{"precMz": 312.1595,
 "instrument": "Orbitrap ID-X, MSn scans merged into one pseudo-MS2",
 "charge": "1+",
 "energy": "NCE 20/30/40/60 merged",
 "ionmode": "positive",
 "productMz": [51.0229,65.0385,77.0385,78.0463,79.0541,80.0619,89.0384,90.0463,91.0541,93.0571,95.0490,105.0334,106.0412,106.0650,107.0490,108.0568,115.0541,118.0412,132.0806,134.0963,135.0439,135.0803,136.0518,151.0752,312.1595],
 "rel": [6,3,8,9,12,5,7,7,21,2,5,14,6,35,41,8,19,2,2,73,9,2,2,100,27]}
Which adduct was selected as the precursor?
[M+H]+
Fragment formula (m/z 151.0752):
C9H11O2+
Assign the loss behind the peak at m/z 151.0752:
C10H11NO
Molecular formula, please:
C19H21NO3
Rings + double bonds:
10
What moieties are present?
amide; methoxy; benzene ring
Elucidated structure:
COc1ccc(CC(=O)Nc2ccc3c(c2)CCC3)cc1OC
Name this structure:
N-(2,3-dihydro-1H-inden-5-yl)-2-(3,4-dimethoxyphenyl)acetamide
